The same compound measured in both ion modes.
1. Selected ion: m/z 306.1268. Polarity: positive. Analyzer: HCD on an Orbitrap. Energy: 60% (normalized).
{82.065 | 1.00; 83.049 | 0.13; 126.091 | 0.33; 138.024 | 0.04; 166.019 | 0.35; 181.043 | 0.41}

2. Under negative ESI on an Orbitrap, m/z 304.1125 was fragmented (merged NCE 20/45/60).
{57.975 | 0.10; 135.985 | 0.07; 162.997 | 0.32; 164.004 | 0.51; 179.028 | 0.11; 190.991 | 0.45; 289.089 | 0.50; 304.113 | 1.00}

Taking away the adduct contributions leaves 305.1195 from 306.1268 as [M+H]+, 305.1198 from 304.1125 as [M-H]-.
Q: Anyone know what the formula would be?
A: C15H19N3O2S
Q: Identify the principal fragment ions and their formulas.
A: from the [M-H]- precursor, 289.089 C14H15N3O2S-; 190.991 C8H3N2O2S-; 179.028 C8H7N2OS-; 164.004 C7H4N2OS-; 162.997 C7H3N2OS-
Q: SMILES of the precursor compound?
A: COc1ccc2nc(NC(=O)CC3CCNCC3)sc2c1
